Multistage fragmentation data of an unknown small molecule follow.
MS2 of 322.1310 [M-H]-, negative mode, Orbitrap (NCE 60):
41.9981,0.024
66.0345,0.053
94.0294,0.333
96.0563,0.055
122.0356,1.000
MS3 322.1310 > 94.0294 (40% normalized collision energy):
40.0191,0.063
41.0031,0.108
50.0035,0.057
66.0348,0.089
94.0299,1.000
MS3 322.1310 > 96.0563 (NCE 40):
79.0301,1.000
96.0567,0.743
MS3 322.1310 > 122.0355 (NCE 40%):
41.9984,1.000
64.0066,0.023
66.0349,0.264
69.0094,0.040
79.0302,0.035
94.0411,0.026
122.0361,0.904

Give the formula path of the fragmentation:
C17H16N5O2- -(C12H12N4O)-> C5H4NO-
C17H16N5O2- -(C13H10N2O2)-> C4H6N3-
C17H16N5O2- -(C12H12N2O)-> C5H4N3O-
{"formula": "C17H17N5O2", "smiles": "Cc1cn[nH]c1NC(=O)Nc1ccc(Cn2ccccc2=O)cc1"}
